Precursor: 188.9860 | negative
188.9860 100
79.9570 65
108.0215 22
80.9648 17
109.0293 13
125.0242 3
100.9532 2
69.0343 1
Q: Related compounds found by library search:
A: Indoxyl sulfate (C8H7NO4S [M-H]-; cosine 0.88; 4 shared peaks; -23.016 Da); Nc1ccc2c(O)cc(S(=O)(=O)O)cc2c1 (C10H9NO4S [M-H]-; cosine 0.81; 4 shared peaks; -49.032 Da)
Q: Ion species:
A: [M-H]-
Q: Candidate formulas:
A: C8H3N2O2P (+0.3 ppm), C4H8F2O2S2 (-0.5 ppm), C9H3ClN2O (-0.6 ppm), C6H6O5S (-1.7 ppm)
Q: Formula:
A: C6H6O5S
Q: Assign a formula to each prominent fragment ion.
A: 108.0215 C6H4O2-, 80.9648 HO3S-, 79.9570 O3S-
Q: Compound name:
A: 2,5-Dihydroxybenzenesulfonic Acid
Q: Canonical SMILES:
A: O=S(=O)(O)c1cc(O)ccc1O
Q: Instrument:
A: Orbitrap ID-X, MSn scans merged into one pseudo-MS2
Q: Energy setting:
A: stepped or merged NCE 20/40/45/60
